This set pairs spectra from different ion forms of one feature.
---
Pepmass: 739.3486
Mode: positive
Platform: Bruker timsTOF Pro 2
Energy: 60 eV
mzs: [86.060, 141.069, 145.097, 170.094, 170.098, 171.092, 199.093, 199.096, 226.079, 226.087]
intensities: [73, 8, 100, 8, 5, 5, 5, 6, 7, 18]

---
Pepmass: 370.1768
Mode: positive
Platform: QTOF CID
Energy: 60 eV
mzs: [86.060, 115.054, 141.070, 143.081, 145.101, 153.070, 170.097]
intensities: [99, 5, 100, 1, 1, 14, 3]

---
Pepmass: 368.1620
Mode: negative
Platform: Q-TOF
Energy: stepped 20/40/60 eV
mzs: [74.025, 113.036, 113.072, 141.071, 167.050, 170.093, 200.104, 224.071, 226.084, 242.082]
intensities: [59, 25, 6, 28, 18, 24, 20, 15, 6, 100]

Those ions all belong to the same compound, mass 369.1707 from 739.3486 as [2M+H]+, 369.1695 from 370.1768 as [M+H]+, 369.1693 from 368.1620 as [M-H]-.
formula: C20H23N3O4
fragments: from the [M-H]- precursor, 200.104 C8H14N3O3-, 170.093 C7H12N3O2-, 167.050 C12H7O-, 141.071 C11H9-, 113.036 C4H5N2O2-
smiles: CNC(=O)C1COCCN1C(=O)CNC(=O)Cc1cccc2ccccc12
